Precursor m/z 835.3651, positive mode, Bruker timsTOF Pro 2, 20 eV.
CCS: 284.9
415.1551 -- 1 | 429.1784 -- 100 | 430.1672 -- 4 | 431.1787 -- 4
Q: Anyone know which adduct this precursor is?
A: [2M+Na]+
Q: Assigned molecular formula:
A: C24H26N2O4
Q: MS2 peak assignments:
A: 429.1784 C24H26N2NaO4+
